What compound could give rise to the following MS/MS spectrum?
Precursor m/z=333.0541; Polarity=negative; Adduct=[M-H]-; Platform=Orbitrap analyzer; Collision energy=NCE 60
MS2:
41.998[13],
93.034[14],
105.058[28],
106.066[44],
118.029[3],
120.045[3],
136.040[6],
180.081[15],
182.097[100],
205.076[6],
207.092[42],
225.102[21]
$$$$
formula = C15H14N2O5S
groups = carboxylic acid, amide, aniline nitrogen, sulfonamide, benzene ring
smiles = Cc1cc(NS(=O)(=O)c2ccc(C(N)=O)cc2)ccc1C(=O)O
